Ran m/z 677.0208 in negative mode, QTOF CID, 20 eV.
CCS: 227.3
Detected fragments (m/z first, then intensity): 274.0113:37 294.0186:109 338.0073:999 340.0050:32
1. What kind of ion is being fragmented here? [2M-H]-
2. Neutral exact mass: 339.0144
3. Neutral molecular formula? C12H12ClF2NO4S
4. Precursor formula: C24H23Cl2F4N2O8S2-
5. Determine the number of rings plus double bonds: 6
